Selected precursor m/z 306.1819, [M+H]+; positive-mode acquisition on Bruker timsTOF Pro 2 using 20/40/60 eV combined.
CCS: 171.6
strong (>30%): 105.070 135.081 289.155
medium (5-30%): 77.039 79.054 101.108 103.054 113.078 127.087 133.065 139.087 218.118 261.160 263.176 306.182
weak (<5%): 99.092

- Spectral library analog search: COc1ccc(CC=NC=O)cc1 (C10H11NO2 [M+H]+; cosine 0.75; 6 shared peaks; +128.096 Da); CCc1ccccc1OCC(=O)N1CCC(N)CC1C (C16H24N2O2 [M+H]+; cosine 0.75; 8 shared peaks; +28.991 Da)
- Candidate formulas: C16H23N3O3 (+2.2 ppm), C14H28NO4P (-3.2 ppm), C14H20FN7 (-5.9 ppm), C11H23F4N3O2 (+6.5 ppm), C16H26ClF2N (+8.0 ppm); 15 CHNOPSFCl formulas within 10 ppm
- State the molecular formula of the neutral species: C16H23N3O3
- Assign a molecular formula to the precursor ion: C16H24N3O3+
- Give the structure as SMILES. CCc1ccccc1OCC(=O)N1CCCN(C(N)=O)CC1
- Which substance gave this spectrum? 4-[2-(2-ethylphenoxy)acetyl]-1,4-diazepane-1-carboxamide
